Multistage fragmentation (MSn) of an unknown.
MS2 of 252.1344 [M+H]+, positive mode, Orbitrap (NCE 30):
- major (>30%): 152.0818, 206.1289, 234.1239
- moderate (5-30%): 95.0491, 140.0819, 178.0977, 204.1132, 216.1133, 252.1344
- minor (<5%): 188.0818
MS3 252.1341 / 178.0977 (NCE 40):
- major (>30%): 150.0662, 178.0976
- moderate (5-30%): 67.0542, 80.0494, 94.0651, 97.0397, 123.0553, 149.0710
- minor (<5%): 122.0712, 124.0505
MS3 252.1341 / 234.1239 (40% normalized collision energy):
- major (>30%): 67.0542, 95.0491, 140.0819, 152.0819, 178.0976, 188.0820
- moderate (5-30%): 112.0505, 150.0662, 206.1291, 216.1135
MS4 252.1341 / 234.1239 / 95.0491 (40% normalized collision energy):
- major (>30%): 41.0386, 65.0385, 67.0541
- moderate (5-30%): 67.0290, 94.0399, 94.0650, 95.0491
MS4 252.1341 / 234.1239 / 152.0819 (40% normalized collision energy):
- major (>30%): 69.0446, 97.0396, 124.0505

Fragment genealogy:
C12H18N3O3+, minus C3H6O2 gives C9H12N3O+
C12H18N3O3+, minus H2O gives C12H16N3O2+, minus C6H9N3O gives C6H7O+
C12H18N3O3+, minus H2O gives C12H16N3O2+, minus C5H6O gives C7H10N3O+
Formula: C12H17N3O3
Smiles: n1(CC)ccnc(N2CCC(C(=O)O)CC2)c1=O
